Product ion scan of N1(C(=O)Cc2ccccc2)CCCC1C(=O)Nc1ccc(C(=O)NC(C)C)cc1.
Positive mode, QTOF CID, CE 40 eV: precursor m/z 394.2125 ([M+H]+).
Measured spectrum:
70.0661 <100.0>
91.0549 <20.3>
188.1073 <8.3>
179.1191 <3.6>
Collision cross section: 206.7
